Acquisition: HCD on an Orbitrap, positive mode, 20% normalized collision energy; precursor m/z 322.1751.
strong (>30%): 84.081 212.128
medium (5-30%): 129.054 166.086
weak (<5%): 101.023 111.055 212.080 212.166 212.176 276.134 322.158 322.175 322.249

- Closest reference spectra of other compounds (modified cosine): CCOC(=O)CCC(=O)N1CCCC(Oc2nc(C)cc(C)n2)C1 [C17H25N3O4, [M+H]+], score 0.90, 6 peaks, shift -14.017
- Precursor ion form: [M+H]+
- Empirical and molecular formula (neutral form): C16H23N3O4
- Assigned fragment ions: 212.128 C11H18NO3+, 129.054 C6H9O3+, 84.081 C5H10N+
- Which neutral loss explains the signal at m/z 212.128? C5H6N2O
- What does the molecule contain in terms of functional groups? ester; amide; piperidine; pyrimidine
- Translate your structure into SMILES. CCOC(=O)CCC(=O)N1CCCC(Oc2ccnc(C)n2)C1
